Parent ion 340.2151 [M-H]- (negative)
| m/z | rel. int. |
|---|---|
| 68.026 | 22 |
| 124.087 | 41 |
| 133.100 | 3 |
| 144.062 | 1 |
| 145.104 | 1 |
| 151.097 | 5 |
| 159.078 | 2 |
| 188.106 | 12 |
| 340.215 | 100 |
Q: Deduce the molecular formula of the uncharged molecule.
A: C19H27N5O
Q: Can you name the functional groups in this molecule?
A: urea; benzene ring; piperidine
Q: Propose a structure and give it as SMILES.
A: Cc1cc(C)c(CCNC(=O)N2CCC(n3cncn3)CC2)c(C)c1
Q: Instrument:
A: Bruker timsTOF Pro 2
Q: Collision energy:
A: stepped 20/40/60 eV
Q: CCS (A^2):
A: 190.7
